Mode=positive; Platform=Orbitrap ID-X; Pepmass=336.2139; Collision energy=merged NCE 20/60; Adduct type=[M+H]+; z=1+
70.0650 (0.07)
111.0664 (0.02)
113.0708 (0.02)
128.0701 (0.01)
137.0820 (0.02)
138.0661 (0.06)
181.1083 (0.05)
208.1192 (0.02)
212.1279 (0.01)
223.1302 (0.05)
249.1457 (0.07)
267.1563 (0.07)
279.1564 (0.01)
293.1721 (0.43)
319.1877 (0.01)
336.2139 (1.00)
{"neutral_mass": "335.2070", "fragments": "293.1721 C13H21N6O2+; 267.1563 C11H19N6O2+; 249.1457 C11H17N6O+; 223.1302 C9H15N6O+; 70.0650 C4H8N+", "neutral_losses": "C4H9NO (morpholine) to 249.1457", "formula": "C15H25N7O2", "rdbe": "7", "smiles": "C1CN(c2nc(N3CCOCC3)nc(N3CCOCC3)n2)CCN1"}
